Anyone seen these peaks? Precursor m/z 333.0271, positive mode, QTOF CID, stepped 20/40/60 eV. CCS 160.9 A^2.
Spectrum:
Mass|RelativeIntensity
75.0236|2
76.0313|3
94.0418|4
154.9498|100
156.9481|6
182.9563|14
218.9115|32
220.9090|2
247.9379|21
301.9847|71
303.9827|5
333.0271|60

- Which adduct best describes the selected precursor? [M+H]+
- Identify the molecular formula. C12H17BrN2O2S
- Which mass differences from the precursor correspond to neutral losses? CH5N (methylamine) to 301.9847
- Structure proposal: CNC1CCCN(S(=O)(=O)c2ccccc2Br)C1
- Can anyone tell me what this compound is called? 1-(2-bromobenzenesulfonyl)-N-methylpiperidin-3-amine
